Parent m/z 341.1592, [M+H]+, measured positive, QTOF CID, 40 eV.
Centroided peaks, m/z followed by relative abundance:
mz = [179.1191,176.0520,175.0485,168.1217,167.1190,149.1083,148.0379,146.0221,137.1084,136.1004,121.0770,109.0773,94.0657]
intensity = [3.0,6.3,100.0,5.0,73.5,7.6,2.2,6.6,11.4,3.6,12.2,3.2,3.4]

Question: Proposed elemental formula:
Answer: C16H19F3N4O
Question: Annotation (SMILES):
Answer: c1(C2OCCC2CNc2cc(C(F)(F)F)ccn2)ccnn1CC
Question: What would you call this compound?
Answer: N-{[(2R,3S)-2-(1-ethyl-1H-pyrazol-5-yl)oxolan-3-yl]methyl}-4-(trifluoromethyl)pyridin-2-amine
